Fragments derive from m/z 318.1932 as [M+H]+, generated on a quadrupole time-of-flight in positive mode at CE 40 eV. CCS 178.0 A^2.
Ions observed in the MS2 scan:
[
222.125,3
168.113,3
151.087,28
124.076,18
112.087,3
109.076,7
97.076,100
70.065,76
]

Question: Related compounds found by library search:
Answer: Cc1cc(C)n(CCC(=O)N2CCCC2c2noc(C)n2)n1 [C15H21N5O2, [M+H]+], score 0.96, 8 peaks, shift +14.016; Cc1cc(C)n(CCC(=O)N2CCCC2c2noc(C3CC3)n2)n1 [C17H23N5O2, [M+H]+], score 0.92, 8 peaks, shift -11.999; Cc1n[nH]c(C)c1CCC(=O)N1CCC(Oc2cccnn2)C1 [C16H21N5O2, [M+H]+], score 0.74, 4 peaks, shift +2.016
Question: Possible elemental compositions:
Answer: C13H24FN5O3 (-1.2 ppm), C16H23N5O2 (+2.4 ppm), C11H24ClN9 (+5.1 ppm), C15H27NO6 (+6.6 ppm); 15 CHNOPSFCl formulas within 10 ppm
Question: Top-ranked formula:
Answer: C16H23N5O2
Question: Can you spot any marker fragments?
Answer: 70.065 = pyrrolinium (proline/pyrrolidine immonium)
Question: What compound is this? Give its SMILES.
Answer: CCc1nc(C2CCCN2C(=O)CCn2nc(C)cc2C)no1
